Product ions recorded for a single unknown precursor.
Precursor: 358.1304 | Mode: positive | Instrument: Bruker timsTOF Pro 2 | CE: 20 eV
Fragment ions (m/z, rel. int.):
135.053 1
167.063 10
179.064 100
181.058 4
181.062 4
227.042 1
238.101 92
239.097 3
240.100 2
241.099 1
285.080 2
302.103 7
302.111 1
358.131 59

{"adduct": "[M+Na]+", "fragments": "302.103 C12H17N5NaOS+; 238.101 C11H16N3OS+; 179.064 C9H11N2S+; 167.063 C8H11N2S+", "formula": "C15H21N5O2S", "rdbe": "8", "groups": "amide; tertiary amine; pyrrolidine; thiazole", "smiles": "CCc1nc(CN2CCC(NC(C)=O)(c3nc(C)cs3)C2)no1"}
